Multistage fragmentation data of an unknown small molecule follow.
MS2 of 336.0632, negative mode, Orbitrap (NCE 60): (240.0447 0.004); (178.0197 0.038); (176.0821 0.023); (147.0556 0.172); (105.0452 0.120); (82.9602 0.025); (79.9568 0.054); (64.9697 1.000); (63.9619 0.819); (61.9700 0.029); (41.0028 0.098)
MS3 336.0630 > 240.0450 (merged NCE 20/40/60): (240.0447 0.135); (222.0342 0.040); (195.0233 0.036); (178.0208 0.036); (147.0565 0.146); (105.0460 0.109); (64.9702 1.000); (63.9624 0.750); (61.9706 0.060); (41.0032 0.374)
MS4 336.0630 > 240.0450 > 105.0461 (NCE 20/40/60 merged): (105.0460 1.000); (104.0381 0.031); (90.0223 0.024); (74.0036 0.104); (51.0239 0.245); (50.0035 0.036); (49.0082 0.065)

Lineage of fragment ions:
C12H13F3N3O3S- -(C3H3F3)-> C9H10N3O3S- -(C3H5NO3S)-> C6H5N2-
ADDUCT	[M-H]-
FORMULA	C12H14F3N3O3S
SMILES	S(=O)(=O)(CCC(F)(F)F)NCc1ccc(-c2ccnn2C)o1
